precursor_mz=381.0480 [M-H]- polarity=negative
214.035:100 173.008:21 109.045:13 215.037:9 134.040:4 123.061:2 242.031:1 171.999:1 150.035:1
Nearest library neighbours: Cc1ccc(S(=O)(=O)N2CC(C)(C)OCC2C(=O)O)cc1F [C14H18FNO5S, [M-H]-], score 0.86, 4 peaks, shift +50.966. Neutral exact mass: 382.0554. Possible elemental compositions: C17H16ClFN2O3S (-0.4 ppm), C13H19Cl2F3O5 (-2.3 ppm), C13H16ClFN2O8 (-6.9 ppm), C20H12ClFN2O3 (+8.4 ppm), C20H12F2N2O2S (-9.1 ppm); 200 CHNOPSFCl formulas within 10 ppm. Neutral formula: C17H16ClFN2O3S. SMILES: C1CN(c2ccccc2Cl)C(=O)C1NS(=O)(=O)c1ccc(F)cc1C. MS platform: Bruker timsTOF Pro 2. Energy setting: 40 eV. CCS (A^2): 184.3.
